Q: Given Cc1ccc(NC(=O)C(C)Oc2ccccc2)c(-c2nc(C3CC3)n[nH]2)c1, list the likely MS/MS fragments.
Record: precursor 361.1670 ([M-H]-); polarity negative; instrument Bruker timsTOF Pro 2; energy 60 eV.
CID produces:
peak_mz	height [%]
93.035	100.0
116.052	3.8
131.061	6.0
182.072	3.9
211.099	4.2
212.106	9.5
213.115	44.7
223.099	5.2
252.102	12.9
267.126	7.2
Ion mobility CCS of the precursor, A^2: 195.9
